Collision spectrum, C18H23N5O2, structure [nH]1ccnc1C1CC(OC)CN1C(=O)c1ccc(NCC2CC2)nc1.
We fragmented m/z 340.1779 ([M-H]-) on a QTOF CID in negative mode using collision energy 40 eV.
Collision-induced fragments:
105.046 100 C6H5N2- / 117.046 58 C7H5N2- / 172.087 27 C10H10N3- / 308.152 15 C17H18N5O- / 107.060 13 C6H7N2- / 190.096 8 / 132.057 6 C7H6N3-
